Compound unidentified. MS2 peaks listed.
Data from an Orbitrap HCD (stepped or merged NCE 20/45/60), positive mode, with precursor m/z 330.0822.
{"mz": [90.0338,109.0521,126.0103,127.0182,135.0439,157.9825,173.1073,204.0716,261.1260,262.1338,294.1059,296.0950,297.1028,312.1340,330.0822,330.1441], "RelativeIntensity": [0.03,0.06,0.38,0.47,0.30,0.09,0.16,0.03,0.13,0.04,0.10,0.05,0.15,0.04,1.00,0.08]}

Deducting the [M+H]+ adduct from the precursor gives 330.0822 - 1.0073 = 329.0749 Da.
Got 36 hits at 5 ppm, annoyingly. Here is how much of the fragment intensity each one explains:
C7H14ClF2N9S -0.1 ppm, 80%
C10H15F3N3O4P -0.9 ppm, 75%
C17H16ClN3S -1.3 ppm, 80%
C12H13F2N5O2S -2.7 ppm, 80%
Candidate C17H16ClN3S preferred (-1.3 ppm, RDBE 11); candidates such as C7H14ClF2N9S achieve the same coverage only with more heteroatom kinds.
Major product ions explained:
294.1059 C17H16N3S+, loss of hydrogen chloride (ClH)
173.1073 C11H13N2+, loss of C6H4ClNS
157.9825 C6H5ClNS+, loss of C11H12N2
127.0182 C6H6ClN+, loss of C11H11N2S
126.0103 C6H5ClN+, loss of C11H12N2S
Substructure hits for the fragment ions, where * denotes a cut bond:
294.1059 *c1ccc(CSc2nc3c(cc2C#N)CCCCC3)cn1
173.1073 *c1nc2c(cc1C#N)CCCCC2
157.9825 *SCc1ccc(Cl)nc1
127.0182 *Cc1ccc(Cl)nc1
The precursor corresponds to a C17H16ClN3S species with structure N#Cc1cc2c(nc1SCc1ccc(Cl)nc1)CCCCC2.
